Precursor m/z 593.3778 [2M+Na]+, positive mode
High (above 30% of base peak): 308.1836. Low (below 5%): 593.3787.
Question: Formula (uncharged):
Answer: C15H27NO4
Question: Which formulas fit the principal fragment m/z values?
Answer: 308.1836 C15H27NNaO4+
Question: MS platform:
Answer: Bruker timsTOF Pro 2
Question: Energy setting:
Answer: 20 eV
Question: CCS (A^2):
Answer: 248.6
